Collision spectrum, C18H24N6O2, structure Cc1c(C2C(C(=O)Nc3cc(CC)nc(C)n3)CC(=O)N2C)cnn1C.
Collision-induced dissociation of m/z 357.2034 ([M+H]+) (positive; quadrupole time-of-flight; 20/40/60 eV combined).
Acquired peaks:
DOMINANT (above 30% of base peak): 164.083 | INTERMEDIATE (5-30%): 357.204 220.109 194.130 149.059 138.103 123.056 | MINOR (below 5%): 192.114 139.087 135.092 97.076
Ion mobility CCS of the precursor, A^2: 194.7
